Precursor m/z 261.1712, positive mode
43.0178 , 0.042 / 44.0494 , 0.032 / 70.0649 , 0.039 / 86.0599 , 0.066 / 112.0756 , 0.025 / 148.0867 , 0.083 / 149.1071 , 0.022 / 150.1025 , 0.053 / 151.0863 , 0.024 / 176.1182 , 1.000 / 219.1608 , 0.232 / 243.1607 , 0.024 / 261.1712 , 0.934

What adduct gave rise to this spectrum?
[M+H]+
Give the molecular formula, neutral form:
C14H20N4O
Characteristic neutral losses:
C2H2O (ketene) to 219.1608
Structural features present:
amide; piperazine; pyrimidine
In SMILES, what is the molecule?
CC(=O)N1CCN(c2ncc3c(n2)CCCC3)CC1
Instrument:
Orbitrap ID-X
Which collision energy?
NCE 20/45/60 merged
